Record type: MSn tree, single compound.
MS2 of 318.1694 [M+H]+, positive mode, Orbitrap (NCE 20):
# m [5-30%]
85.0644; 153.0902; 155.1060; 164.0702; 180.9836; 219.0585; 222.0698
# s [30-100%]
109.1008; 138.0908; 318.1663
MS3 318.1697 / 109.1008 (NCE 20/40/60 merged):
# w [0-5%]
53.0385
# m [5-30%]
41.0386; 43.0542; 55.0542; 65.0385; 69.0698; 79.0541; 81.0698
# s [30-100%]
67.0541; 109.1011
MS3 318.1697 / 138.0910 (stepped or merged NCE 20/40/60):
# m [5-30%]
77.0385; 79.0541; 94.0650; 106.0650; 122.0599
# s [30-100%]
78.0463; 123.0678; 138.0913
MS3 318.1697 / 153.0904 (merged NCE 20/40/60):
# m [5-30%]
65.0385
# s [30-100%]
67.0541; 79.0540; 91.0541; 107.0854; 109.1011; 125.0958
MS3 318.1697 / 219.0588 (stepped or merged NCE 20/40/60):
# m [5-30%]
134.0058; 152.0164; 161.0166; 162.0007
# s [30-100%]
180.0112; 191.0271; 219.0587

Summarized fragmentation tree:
C18H24NO4+, minus C10H11NO4 gives C8H13+
C18H24NO4+, minus C10H12O3 gives C8H12NO+
C18H24NO4+, minus C9H11NO2 gives C9H13O2+
1. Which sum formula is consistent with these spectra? C18H23NO4
2. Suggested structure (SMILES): COc1ccc(C)cc1NC(=O)C12CCC(C)(C(=O)O1)C2(C)C
